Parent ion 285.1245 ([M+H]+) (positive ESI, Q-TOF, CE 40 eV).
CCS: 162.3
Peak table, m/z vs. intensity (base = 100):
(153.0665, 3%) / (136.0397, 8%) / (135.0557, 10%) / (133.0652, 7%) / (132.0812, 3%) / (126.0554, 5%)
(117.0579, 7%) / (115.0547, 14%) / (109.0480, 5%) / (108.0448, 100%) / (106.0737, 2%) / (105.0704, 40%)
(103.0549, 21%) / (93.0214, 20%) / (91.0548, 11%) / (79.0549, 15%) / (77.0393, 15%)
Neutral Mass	284.1161
Precursor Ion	C16H17N2O3+
Fragments	108.0448 C6H6NO+; 105.0704 C8H9+; 103.0549 C8H7+
Diagnostic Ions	77.0393 = phenyl
Formula	C16H16N2O3
Rdbe	10
Groups	amide; methoxy; benzene ring; pyridine
Smiles	COc1cccc(C(=O)NC2(c3ccccc3)COC2)n1
